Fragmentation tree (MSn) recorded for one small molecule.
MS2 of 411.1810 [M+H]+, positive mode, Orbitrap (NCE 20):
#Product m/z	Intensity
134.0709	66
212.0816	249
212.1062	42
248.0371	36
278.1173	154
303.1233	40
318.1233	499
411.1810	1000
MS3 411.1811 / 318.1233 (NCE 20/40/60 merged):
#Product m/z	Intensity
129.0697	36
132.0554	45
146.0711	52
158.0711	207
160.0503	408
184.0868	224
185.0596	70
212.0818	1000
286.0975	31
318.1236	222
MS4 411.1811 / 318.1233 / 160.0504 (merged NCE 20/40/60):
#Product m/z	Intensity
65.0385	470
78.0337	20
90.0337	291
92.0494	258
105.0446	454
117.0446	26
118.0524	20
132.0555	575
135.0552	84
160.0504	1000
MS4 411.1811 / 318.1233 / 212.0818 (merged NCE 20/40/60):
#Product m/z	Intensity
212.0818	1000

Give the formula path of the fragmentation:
C25H23N4O2+, minus C6H7N gives C19H16N3O2+, minus C7H6O gives C12H10N3O+
FORMULA: C25H22N4O2
SMILES: COc1ccccc1C1C(C(=O)Nc2ccccc2)=C(C)Nc2nc3ccccc3n21
